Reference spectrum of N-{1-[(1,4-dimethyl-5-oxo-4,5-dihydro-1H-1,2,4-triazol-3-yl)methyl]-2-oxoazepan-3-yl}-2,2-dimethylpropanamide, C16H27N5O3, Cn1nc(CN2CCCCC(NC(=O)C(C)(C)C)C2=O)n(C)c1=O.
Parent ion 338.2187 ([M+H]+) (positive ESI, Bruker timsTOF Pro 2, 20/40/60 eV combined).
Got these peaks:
126.0666 100 C5H8N3O+
338.2193 69 C16H28N5O3+
320.2091 20 C16H26N5O2+
254.1619 15 C11H20N5O2+
209.1400 11 C10H17N4O+
194.1422 6
237.1347 2 C11H17N4O2+
